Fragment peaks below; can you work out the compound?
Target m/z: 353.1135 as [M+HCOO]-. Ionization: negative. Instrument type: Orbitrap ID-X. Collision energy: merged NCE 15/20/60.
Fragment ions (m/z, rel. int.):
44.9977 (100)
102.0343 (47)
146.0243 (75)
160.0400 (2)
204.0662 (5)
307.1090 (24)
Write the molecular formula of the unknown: C18H16N2O3
Resolved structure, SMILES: N#Cc1cccc(C(=O)OCC(=O)NCCc2ccccc2)c1
